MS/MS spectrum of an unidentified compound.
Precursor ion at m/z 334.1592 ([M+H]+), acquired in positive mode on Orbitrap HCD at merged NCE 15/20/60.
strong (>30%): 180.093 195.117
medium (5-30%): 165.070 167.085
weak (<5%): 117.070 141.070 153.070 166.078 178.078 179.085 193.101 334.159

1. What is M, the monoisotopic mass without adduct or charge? 333.1529
2. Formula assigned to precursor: C22H21FNO+
3. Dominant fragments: 195.117 C15H15+; 180.093 C14H12+; 179.085 C14H11+
4. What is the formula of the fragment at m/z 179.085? C14H11+
5. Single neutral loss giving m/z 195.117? C7H6FNO
6. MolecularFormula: C22H20FNO
7. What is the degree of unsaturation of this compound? 13
8. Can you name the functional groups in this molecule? amide, benzene ring, aryl fluoride
9. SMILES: Cc1ccc(C)c(C(NC(=O)c2ccc(F)cc2)c2ccccc2)c1
10. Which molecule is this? N-[(2,5-dimethylphenyl)(phenyl)methyl]-4-fluorobenzamide
